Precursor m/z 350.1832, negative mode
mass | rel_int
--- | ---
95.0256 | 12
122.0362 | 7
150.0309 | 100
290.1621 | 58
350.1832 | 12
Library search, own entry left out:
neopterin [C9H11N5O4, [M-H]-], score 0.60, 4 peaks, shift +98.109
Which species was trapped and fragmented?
[M+HCOO]-
What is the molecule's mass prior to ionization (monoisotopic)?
305.1852
Which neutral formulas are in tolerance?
C15H23N5O2 (-0.6 ppm), C10H24ClN9 (+2.2 ppm), C10H23F4N5O (+3.7 ppm), C14H27NO6 (+3.8 ppm), C15H28FNO2S (+8.3 ppm); 10 CHNOPSFCl formulas within 10 ppm
Elemental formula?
C15H23N5O2
Output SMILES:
COc1ccnc(CNC(=O)N2CCC3(CCN(C)C3)C2)n1
Chemical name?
N-[(4-methoxypyrimidin-2-yl)methyl]-7-methyl-2,7-diazaspiro[4.4]nonane-2-carboxamide
Which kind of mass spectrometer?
Bruker timsTOF Pro 2
Energy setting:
stepped 20/40/60 eV
Collision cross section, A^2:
182.6
